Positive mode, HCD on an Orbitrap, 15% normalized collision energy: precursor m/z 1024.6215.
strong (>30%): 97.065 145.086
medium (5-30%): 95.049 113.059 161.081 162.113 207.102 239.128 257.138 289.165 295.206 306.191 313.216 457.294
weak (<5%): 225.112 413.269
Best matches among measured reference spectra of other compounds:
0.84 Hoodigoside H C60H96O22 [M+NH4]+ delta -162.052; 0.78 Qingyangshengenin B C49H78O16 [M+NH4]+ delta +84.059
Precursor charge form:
[M+NH4]+
Monoisotopic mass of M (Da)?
1006.5865
Molecular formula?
C54H86O17
Any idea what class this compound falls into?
Steroidal glycosides
Proposed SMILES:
CC=C(C)C(=O)OC1CC2C(CC=C3CC(OC4CC(OC)C(OC5CC(OC)C(OC6CC(OC)C(OC7CC(OC)C(O)C(C)O7)C(C)O6)C(C)O5)C(C)O4)CCC32C)C2(O)CCC(C(C)=O)C12C
